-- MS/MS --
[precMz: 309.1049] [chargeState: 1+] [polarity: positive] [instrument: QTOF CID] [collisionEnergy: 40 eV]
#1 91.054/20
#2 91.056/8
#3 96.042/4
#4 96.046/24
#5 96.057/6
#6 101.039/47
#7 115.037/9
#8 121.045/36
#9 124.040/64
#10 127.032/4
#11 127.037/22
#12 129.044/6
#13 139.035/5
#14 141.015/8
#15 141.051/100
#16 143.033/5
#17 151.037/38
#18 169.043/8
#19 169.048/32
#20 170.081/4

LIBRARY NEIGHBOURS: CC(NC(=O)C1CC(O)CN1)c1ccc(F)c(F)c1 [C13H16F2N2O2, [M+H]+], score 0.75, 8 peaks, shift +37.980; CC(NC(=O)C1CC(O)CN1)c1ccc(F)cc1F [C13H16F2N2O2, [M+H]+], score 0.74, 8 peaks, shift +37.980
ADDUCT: [M+H-H2O]+
FORMULA: C15H16F2N2O4
FRAGMENTS: 169.048 C9H7F2O+, 151.037 C9H5F2+, 141.051 C8H7F2+, 124.040 C6H6NO2+, 121.045 C8H6F+
GROUPS: amide, alcohol, benzene ring, aryl fluoride
SMILES: Fc1ccc(OCC(O)CNC(=O)Cc2cc(C)on2)cc1F
